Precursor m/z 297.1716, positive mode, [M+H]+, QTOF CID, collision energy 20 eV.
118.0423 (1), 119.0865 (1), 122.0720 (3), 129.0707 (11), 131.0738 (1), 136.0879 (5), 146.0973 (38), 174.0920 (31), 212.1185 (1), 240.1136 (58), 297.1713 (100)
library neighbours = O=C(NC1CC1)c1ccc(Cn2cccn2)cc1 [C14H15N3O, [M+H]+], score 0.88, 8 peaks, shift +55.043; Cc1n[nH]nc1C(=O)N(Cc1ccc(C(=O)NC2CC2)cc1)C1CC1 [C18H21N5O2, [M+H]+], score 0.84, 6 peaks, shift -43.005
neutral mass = 296.1637
formula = C17H20N4O
fragments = 240.1136 C14H14N3O+; 174.0920 C11H12NO+; 146.0973 C10H12N+; 136.0879 C7H10N3+; 122.0720 C6H8N3+
groups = amide, benzene ring, pyrimidine
smiles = Cc1ccnc(N(C)Cc2ccc(C(=O)NC3CC3)cc2)n1
